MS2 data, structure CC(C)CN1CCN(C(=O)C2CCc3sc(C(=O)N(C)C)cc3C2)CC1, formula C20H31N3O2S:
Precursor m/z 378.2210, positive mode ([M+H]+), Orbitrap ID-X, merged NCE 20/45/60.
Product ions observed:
- >30%: 72.0440 [C3H6NO+] 143.1539 [C8H19N2+] 208.0790 [C11H14NOS+] 378.2205 [C20H32N3O2S+]
- 5-30%: 87.0913 [C4H11N2+] 141.1383 [C8H17N2+] 163.0208 [C9H7OS+] 180.0840 [C10H14NS+] 333.1628 [C18H25N2O2S+]
- <5%: 44.0493 [C2H6N+] 57.0696 [C4H9+] 100.1117 [C6H14N+] 137.0416 [C8H9S+] 335.1787 [C18H27N2O2S+]
